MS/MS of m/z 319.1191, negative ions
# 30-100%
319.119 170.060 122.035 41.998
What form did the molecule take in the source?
[M-H]-
What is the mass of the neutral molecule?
320.1273
Formula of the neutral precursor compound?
C18H16N4O2
What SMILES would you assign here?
N(CCNC(=O)c1ccc2ccccc2c1)C(=O)c1cnccn1
Molecule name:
N-[2-(2-naphthoylamino)ethyl]-2-pyrazinecarboxamide
MS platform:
Orbitrap ID-X
Which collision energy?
30% (normalized)
